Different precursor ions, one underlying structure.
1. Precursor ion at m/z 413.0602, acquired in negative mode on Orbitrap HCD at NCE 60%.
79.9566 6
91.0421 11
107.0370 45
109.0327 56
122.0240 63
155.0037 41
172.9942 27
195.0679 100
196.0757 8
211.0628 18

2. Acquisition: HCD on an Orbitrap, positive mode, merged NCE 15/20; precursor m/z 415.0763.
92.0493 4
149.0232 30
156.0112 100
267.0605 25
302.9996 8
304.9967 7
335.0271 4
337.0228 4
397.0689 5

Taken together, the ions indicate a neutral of 414.0675 from 413.0602 as [M-H]-, 414.0690 from 415.0763 as [M+H]+.
Q: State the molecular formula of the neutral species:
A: C20H15FN2O5S
Q: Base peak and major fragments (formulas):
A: from the [M+H]+ precursor, 156.0112 C6H6NO2S+, 149.0232 C8H5O3+, 92.0493 C6H6N+
Q: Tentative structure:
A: O=C(O)c1ccccc1C(=O)Nc1ccc(S(=O)(=O)Nc2ccc(F)cc2)cc1
